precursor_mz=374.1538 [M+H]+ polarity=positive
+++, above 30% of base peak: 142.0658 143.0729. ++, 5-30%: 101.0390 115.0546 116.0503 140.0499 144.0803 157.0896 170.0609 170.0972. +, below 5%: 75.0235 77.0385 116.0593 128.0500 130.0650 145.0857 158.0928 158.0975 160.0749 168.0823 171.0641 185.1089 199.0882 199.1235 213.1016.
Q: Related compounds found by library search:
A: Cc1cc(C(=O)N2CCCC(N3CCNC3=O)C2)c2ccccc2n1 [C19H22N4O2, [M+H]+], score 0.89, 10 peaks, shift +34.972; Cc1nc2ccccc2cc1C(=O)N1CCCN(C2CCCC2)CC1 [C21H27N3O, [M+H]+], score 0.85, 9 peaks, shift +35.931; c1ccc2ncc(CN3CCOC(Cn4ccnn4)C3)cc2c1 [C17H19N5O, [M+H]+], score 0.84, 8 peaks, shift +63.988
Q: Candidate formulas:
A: C19H23N3O3S (+1.4 ppm), C12H26ClFN5O3P (+5.2 ppm), C14H29FNO5PS (-6.1 ppm), C16H27N3O3S2 (-7.7 ppm), C15H19N9OS (+8.6 ppm); 86 CHNOPSFCl formulas within 10 ppm
Q: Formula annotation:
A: C19H23N3O3S
Q: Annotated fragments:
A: 213.1016 C13H13N2O+, 170.0609 C11H8NO+, 144.0803 C10H10N+, 142.0658 C10H8N+, 140.0499 C10H6N+
Q: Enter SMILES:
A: C12(CCS(=N)(=O)CC1)CN(C(=O)c1cc(C)nc3ccccc13)CCO2
Q: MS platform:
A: Bruker timsTOF Pro 2
Q: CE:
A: 60 eV
Q: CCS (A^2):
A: 194.6
